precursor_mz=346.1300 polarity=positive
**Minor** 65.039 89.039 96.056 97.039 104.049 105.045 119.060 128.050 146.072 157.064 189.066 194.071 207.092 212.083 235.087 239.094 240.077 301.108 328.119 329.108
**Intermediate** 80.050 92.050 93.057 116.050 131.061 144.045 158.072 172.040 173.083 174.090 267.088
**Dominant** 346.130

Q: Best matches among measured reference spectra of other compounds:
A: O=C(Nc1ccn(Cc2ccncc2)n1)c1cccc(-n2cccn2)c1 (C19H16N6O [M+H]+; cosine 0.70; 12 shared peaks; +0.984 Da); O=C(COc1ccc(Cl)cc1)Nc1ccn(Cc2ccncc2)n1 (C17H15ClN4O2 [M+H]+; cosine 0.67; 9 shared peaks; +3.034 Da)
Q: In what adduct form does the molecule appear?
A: [M+H]+
Q: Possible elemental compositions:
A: C19H15N5O2 (+0.4 ppm), C11H16F5N5O2 (+0.9 ppm), C11H19N7O4S (+2.3 ppm); 62 CHNOPSFCl formulas within 10 ppm
Q: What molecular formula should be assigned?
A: C19H15N5O2
Q: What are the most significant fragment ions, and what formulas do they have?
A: 116.050 C8H6N+, 93.057 C6H7N+, 80.050 C5H6N+
Q: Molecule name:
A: 2-hydroxy-N-{1-[(pyridin-4-yl)methyl]-1H-pyrazol-4-yl}quinoline-4-carboxamide
Q: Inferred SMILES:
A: O=C(Nc1cnn(Cc2ccncc2)c1)c1cc(O)nc2ccccc12
Q: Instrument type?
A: Bruker timsTOF Pro 2
Q: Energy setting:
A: stepped 20/40/60 eV
Q: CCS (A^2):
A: 179.3
